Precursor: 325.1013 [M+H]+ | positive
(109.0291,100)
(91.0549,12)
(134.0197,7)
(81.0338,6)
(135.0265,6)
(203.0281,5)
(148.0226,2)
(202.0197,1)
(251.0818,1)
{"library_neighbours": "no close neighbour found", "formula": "C18H16N2O2S", "groups": "amide; benzene ring; furan; thiazole", "smiles": "C=CCN(C(=O)c1occc1C)c1nc(-c2ccccc2)cs1", "name": "3-methyl-N-(4-phenyl-1,3-thiazol-2-yl)-N-(prop-2-en-1-yl)furan-2-carboxamide", "instrument": "Bruker timsTOF Pro 2", "collision_energy": "60 eV", "ccs": "174.3"}
